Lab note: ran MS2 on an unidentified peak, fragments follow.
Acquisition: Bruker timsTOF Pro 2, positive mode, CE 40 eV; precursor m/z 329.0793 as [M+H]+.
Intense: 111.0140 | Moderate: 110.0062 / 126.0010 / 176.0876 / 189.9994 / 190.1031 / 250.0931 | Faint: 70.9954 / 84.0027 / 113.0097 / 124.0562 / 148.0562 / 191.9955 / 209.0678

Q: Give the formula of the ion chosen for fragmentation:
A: C14H18FN2O2S2+
Q: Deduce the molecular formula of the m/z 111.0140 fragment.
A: C5H5NS+
Q: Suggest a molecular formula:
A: C14H17FN2O2S2
Q: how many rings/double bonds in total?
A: 7
Q: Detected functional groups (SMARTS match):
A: sulfone; aniline nitrogen; benzene ring; thiazole; aryl fluoride
Q: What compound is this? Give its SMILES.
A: CCN(Cc1csc(CS(C)(=O)=O)n1)c1cccc(F)c1
Q: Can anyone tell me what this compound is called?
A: N-ethyl-3-fluoro-N-{[2-(methanesulfonylmethyl)-1,3-thiazol-4-yl]methyl}aniline
